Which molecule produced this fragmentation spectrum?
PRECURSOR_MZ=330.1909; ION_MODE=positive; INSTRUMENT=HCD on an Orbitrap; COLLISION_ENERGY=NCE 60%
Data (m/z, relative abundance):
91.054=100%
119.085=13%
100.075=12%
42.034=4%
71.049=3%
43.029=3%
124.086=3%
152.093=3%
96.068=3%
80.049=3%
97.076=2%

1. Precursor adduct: [M+H]+
2. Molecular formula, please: C17H23N5O2
3. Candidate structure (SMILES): CCC(CC(=O)N1CCC(O)(c2nn[nH]n2)CC1)c1ccccc1
